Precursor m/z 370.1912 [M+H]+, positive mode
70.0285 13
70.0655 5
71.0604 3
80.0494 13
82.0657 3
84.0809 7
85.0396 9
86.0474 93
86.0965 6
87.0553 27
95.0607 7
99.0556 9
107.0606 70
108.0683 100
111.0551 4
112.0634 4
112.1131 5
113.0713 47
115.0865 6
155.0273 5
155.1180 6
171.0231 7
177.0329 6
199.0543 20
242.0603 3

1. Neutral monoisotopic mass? 369.1835
2. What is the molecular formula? C16H27N5O3S
3. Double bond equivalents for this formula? 6
4. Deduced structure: C(C)N(CCNC(=O)N1CCS(=O)(=O)CC1c1cnn(C)c1)C1CC1
5. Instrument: Bruker timsTOF Pro 2
6. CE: 60 eV
7. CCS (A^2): 187.1
